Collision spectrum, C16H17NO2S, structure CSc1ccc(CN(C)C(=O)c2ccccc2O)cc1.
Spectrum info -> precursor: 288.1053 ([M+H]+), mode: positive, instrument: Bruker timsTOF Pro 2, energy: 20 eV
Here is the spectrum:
<productMz>139.0393 137.0428 121.0294</productMz>
<intensity>0.06 1.00 0.07</intensity>
<assignment>"" "C8H9S+" "C7H5O2+"</assignment>
